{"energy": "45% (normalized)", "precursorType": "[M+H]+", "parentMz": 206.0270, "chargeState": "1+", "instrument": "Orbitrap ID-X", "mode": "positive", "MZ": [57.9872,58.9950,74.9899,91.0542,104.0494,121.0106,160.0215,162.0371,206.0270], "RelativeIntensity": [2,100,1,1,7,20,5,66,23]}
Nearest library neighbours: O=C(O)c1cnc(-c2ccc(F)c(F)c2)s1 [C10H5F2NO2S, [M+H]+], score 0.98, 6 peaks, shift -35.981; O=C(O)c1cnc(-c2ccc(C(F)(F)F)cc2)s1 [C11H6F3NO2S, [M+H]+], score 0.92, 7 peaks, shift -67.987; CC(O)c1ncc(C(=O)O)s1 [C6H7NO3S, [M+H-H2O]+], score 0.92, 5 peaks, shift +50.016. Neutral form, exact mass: 205.0197. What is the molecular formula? C10H7NO2S. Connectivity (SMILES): n1cc(C(=O)O)sc1-c1ccccc1.
